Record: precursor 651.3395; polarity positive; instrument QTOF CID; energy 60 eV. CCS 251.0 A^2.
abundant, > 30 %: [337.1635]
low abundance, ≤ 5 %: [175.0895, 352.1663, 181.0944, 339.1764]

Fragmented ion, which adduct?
[2M+Na]+
Molecular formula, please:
C17H22N4O2
What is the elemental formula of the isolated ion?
C34H44N8NaO4+
Determine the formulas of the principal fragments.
337.1635 C17H22N4NaO2+
